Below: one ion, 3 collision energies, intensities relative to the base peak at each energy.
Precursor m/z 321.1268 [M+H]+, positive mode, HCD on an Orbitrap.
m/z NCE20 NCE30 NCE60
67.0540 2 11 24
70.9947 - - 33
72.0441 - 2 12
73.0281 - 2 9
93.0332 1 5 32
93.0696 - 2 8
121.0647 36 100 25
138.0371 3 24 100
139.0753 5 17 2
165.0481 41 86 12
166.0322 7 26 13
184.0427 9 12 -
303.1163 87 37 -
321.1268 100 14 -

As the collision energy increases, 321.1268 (C16H21N2O3S+) gives way to 138.0371 (C7H8NS+) as the dominant ion.
1. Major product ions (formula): 303.1163 C16H19N2O2S+, 166.0322 C8H8NOS+, 165.0481 C8H9N2S+, 139.0753 C8H11O2+, 138.0371 C7H8NS+, 121.0647 C8H9O+, 93.0332 C6H5O+, 72.0441 C3H6NO+
2. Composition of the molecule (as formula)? C16H20N2O3S
3. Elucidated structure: O=C(Cc1csc(C2CC2)n1)NC1C2CCC(C2)C1C(=O)O
